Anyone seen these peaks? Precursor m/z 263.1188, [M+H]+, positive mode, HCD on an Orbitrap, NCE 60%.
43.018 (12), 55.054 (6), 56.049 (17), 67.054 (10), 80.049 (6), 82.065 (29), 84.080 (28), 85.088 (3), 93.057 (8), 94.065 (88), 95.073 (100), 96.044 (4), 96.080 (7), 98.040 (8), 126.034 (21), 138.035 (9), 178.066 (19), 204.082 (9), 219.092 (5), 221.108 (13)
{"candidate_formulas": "C14H15FN2O2 (-0.9 ppm), C9H16ClFN6 (+2.4 ppm), C7H15FN8S (-3.5 ppm), C9H15F5N2O (+4.1 ppm), C7H12F2N8O (+5.0 ppm); 11 CHNOPSFCl formulas within 5 ppm", "formula": "C14H15FN2O2", "fragments": "221.108 C12H14FN2O+; 178.066 C10H9FNO+; 95.073 C6H9N+; 94.065 C6H8N+; 84.080 C5H10N+; 82.065 C5H8N+; 56.049 C3H6N+; 43.018 C2H3O+", "diagnostic_ions": "84.080 = tetrahydropyridinium (piperidine type)", "groups": "amide; benzene ring; piperidine; aryl fluoride", "smiles": "CC(=O)N1CCC(c2noc3ccc(F)cc23)CC1"}
